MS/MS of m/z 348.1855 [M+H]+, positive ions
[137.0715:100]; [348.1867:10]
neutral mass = 347.1780
formula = C17H25N5OS
precursor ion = C17H26N5OS+
smiles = CCc1nc(CN2CCN(C(=O)c3c(C)nn(C)c3C)CC2)cs1
instrument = Orbitrap ID-X
collision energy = 20% (normalized)
